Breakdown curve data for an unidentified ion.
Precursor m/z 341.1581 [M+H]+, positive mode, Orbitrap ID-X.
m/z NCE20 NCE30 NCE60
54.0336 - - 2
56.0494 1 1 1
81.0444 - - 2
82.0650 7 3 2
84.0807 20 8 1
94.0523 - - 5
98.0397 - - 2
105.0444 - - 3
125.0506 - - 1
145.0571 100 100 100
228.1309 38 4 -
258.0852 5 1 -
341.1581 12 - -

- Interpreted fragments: 228.1309 C11H16F2N3+; 145.0571 C6H7F2N2+; 84.0807 C5H10N+
- Which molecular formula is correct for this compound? C16H19F3N4O
- Predicted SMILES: Fc1cccnc1OC1CCN(Cc2cnn(CC(F)F)c2)CC1
